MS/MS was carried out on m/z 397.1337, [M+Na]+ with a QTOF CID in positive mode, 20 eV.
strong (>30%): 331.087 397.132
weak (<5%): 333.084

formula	C20H20F2N2O3
groups	amide, imide, benzene ring, aryl fluoride
smiles	C12C=CC(C1)C1C(=O)N(CC(=O)N(C)C(C)c3ccc(F)c(F)c3)C(=O)C21
